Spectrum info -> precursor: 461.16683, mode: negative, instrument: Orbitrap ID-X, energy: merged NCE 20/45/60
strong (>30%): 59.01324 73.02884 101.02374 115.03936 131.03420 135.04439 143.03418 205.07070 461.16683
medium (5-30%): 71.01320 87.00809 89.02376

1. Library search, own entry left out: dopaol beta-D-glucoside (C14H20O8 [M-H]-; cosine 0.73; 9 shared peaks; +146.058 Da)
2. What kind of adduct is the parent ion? [M-H]-
3. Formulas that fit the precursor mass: C20H30O12 (+0.8 ppm), C19H34ClF2O6P (-1.8 ppm), C21H26N4O8 (-2.1 ppm), C10H27F5N10OS2 (+2.2 ppm); 131 CHNOPSFCl formulas within 5 ppm
4. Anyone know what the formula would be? C20H30O12
5. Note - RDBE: 6
6. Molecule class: Organic oxygen compounds > Organooxygen compounds
7. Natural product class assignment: Shikimates and Phenylpropanoids / Phenylethanoids (C6-C2)
8. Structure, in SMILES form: C1(OCC2OC(OCCc3ccc(O)c(O)c3)C(O)C(O)C2O)OC(C)C(O)C(O)C1O
9. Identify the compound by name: Forsythoside E
